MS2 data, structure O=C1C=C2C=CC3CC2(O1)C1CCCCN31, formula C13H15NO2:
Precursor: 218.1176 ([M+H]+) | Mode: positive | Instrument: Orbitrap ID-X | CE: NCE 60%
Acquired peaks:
strong (>30%): 82.0651 84.0807
medium (5-30%): 55.0542 56.0495 68.0494 83.0729 129.0700
weak (<5%): 80.0495 91.0542 162.0917
